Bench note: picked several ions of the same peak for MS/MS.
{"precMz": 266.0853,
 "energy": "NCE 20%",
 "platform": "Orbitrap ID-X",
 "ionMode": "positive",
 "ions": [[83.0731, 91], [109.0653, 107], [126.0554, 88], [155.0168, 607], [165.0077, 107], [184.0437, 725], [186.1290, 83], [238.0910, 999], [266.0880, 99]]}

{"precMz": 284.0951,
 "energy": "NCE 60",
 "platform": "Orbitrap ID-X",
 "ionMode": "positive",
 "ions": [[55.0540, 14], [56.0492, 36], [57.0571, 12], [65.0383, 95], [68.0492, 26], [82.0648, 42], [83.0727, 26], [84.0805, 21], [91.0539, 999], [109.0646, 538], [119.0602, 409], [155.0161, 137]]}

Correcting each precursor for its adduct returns 283.0886 from 266.0853 as [M+H-H2O]+; 283.0878 from 284.0951 as [M+H]+.
{"formula": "C13H17NO4S", "fragments": "from the [M+H-H2O]+ precursor, 238.0910 C12H16NO2S+, 184.0437 C8H10NO2S+, 155.0168 C7H7O2S+, 126.0554 C6H8NO2+, 83.0731 C5H9N+", "smiles": "C1CC(C(=O)O)CN(S(=O)(=O)c2ccc(C)cc2)C1"}
